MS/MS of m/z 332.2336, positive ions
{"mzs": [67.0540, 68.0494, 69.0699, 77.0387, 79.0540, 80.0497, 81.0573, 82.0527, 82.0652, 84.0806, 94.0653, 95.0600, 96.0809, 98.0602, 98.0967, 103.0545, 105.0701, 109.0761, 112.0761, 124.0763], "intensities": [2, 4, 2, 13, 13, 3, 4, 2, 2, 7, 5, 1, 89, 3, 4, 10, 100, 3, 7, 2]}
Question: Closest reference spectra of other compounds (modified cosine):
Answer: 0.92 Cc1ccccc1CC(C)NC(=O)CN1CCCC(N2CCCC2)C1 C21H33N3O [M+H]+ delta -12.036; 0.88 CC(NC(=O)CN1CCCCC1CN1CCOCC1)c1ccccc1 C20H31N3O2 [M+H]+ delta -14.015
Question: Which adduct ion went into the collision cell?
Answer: [M+H]+
Question: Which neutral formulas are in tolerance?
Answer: C19H29N3O2 (+1.0 ppm), C9H27F2N9O2 (+2.3 ppm), C17H28F3N3 (+8.4 ppm); 13 CHNOPSFCl formulas within 10 ppm
Question: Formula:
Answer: C19H29N3O2
Question: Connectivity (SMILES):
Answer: Cc1cccc(CNC(=O)CN2CCCC(N3CCOCC3)C2)c1
Question: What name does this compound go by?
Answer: N-[(3-methylphenyl)methyl]-2-[3-(morpholin-4-yl)piperidin-1-yl]acetamide
Question: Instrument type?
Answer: Bruker timsTOF Pro 2
Question: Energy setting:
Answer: 60 eV
Question: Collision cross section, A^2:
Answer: 181.2
